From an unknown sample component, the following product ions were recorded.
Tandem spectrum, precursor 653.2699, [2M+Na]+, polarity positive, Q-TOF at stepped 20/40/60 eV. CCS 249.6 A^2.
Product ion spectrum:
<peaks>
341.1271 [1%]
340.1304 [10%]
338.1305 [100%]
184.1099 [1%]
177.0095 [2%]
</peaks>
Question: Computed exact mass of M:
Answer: 315.1405
Question: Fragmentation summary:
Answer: 338.1305 C17H21N3NaOS+
Question: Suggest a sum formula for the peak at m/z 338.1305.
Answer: C17H21N3NaOS+
Question: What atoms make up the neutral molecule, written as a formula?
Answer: C17H21N3OS
Question: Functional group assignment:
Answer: urea; benzene ring; thiazole
Question: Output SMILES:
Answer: C1c2ccccc2CN(C(=O)NCc2nc(C)cs2)C1CC
